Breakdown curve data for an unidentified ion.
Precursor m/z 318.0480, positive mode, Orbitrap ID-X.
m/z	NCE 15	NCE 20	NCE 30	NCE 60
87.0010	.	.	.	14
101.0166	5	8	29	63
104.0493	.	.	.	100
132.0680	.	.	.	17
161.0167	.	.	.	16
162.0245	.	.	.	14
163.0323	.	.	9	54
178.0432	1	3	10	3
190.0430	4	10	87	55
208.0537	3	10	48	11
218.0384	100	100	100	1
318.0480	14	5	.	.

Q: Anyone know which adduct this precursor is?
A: [M+H]+
Q: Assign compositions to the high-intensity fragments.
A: 218.0384 C10H8N3OS+, 190.0430 C9H8N3S+, 178.0432 C8H8N3S+, 161.0167 C8H5N2S+, 101.0166 C3H5N2S+
Q: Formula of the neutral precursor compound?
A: C13H11N5OS2
Q: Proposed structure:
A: O=C(CSc1ncn(-c2ccccc2)n1)Nc1nccs1
